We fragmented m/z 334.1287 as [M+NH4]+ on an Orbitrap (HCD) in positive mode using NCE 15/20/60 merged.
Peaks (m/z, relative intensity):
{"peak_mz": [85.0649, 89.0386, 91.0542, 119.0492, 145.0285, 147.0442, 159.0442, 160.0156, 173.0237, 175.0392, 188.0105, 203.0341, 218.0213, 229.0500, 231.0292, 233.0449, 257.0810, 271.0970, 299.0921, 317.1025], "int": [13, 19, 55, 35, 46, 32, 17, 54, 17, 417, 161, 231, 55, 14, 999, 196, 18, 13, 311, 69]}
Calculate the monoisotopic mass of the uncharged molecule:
316.0947
Formula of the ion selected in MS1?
C17H20NO6+
Peak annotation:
299.0921 C17H15O5+; 231.0292 C12H7O5+; 175.0392 C10H7O3+
The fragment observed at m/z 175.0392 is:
C10H7O3+
What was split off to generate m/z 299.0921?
H5NO
What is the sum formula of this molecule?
C17H16O6
Degree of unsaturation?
10
Into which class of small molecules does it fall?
Phenylpropanoids and polyketides > Coumarins and derivatives > Furanocoumarins
Natural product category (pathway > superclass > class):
Shikimates and Phenylpropanoids / Coumarins
Which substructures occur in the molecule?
alcohol; methoxy; benzene ring; furan
Structure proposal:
C=C(C)C(O)COc1c2ccoc2c(OC)c2oc(=O)ccc12
Name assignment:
Apaensin
Which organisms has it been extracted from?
Angelica dahurica
